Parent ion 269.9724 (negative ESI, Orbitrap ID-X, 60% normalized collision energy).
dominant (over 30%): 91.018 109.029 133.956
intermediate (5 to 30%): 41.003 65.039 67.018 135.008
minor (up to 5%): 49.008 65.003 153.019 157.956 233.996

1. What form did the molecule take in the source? [M-H]-
2. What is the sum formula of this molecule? C11H7Cl2NO3
3. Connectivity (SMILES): O=C(c1cc(Cl)c(Cl)[nH]1)c1c(O)cccc1O
4. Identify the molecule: Pyoluteorin
5. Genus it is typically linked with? Pseudomonas
